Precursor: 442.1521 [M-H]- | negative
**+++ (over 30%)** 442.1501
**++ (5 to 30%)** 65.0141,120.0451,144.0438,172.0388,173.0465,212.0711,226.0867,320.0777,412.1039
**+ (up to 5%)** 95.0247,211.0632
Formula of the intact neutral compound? C24H21N5O4. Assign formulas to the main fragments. 226.0867 C14H12NO2-; 173.0465 C8H5N4O-; 172.0388 C8H4N4O-; 144.0438 C7H4N4-; 65.0141 C3HN2-. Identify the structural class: Benzenoids > Benzene and substituted derivatives > Diphenylmethanes. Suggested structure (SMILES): COc1ccc(C(NC(=O)c2cnc(-c3cccnn3)[nH]c2=O)c2ccc(OC)cc2)cc1. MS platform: Orbitrap ID-X. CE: stepped or merged NCE 20/45/60.
